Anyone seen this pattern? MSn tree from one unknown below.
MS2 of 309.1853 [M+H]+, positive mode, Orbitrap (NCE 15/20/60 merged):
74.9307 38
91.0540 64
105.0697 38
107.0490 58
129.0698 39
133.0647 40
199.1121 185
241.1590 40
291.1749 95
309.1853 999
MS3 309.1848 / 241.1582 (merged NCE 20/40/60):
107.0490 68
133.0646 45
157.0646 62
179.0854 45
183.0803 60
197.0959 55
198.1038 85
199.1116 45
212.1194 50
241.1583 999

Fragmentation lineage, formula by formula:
C21H25O2+, minus C4H4O gives C17H21O+
Question: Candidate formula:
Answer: C21H24O2
Question: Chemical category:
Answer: Estrane steroids
Question: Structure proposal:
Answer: C#CC1(O)CCC2C3CCC4=CC(=O)CCC4=C3C=CC21CC
Question: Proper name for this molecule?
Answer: Gestrinone
